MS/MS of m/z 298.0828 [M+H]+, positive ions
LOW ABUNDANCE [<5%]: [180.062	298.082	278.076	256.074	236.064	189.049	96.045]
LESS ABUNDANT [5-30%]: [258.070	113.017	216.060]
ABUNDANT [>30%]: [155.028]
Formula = C13H13F2N3OS
Fragments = 258.070 C13H12N3OS+; 155.028 C6H7N2OS+; 113.017 C4H5N2S+
Smiles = CC(=O)Nc1nc(CNc2cccc(C(F)F)c2)cs1
Instrument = Bruker timsTOF Pro 2
Collision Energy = 20 eV
Ccs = 163.6
